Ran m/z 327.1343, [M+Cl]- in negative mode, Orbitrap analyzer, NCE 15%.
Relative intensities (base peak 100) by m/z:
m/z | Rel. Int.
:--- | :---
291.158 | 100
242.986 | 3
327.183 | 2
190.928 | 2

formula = C13H20N6O2
smiles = CNC(=O)CN1CCN(C(=O)Nc2ccnnc2C)CC1
